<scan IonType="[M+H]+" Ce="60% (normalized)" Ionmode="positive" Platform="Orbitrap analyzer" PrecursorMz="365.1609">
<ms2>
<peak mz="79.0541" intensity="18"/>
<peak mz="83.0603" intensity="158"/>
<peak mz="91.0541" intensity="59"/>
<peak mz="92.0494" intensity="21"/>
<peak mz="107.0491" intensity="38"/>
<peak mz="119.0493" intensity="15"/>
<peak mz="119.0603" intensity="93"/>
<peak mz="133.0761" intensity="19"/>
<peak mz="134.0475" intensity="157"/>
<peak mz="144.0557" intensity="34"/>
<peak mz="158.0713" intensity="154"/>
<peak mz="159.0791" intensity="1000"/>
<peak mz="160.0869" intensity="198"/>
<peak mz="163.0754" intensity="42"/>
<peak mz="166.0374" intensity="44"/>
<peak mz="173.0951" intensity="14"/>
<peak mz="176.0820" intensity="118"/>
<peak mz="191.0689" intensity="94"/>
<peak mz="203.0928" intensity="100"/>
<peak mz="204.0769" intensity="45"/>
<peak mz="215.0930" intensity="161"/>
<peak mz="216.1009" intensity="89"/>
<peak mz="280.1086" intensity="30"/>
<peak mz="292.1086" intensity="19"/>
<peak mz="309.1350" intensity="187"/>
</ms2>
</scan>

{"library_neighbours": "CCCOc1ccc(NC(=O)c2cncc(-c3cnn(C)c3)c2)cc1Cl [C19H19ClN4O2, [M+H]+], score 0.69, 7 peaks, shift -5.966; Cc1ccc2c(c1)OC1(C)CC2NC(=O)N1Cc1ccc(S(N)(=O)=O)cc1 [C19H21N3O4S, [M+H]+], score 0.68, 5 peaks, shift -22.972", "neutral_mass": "364.1535", "formula": "C20H20N4O3", "fragments": "309.1350 C17H17N4O2+; 215.0930 C11H11N4O+; 203.0928 C10H11N4O+; 160.0869 C9H10N3+; 159.0791 C9H9N3+; 158.0713 C9H8N3+; 134.0475 C7H6N2O+; 83.0603 C4H7N2+", "smiles": "Cc1nccn1-c1ccnc(C(=O)NCCc2ccc3c(c2)OCCO3)c1"}
